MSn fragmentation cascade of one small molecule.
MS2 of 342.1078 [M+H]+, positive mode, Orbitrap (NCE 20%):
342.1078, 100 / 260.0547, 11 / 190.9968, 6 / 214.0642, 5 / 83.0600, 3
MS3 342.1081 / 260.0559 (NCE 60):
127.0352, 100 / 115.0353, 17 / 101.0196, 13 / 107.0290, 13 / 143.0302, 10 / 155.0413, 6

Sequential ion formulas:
C15H18F2N3O2S+, minus C4H6N2 gives C11H12F2NO2S+
Formula: C15H17F2N3O2S
Smiles: c1(C)cc(F)c(S(=O)(=O)N2CCC(n3cc(C)cn3)C2)cc1F
